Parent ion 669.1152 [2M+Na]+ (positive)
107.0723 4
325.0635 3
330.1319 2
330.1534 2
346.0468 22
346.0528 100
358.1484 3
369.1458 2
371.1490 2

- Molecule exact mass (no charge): 323.0628
- Determine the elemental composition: C15H14FNO4S
- Which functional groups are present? carboxylic acid; aniline nitrogen; sulfonamide; benzene ring; aryl fluoride
- What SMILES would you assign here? Cc1cc(F)c(S(=O)(=O)N(C)c2ccccc2)cc1C(=O)O
- Which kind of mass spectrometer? Bruker timsTOF Pro 2
- Collision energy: 20/40/60 eV combined
- CCS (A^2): 245.4
